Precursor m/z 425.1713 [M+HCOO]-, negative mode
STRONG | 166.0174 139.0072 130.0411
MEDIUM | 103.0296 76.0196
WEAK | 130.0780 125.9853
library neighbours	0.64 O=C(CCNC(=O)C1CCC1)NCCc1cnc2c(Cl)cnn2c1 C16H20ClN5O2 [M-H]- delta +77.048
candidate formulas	C12H22F2N8O4 (-0.3 ppm), C17H25ClN6O2 (+0.9 ppm), C22H30ClFS (-2.6 ppm), C15H24ClF3N6 (+7.3 ppm), C23H22F2N2O (+8.1 ppm); 82 CHNOPSFCl formulas within 10 ppm
formula	C17H25ClN6O2
fragments	166.0174 C7H5ClN3-; 130.0411 C7H4N3-; 103.0296 C6H3N2-
rdbe	8
groups	alcohol; tertiary amine; urea; piperazine; pyrazole; pyrimidine; aryl chloride
smiles	CC(C)(O)CN1CCN(C(=O)NCCc2cnc3c(Cl)cnn3c2)CC1
instrument	Bruker timsTOF Pro 2
collision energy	60 eV
ccs	197.9
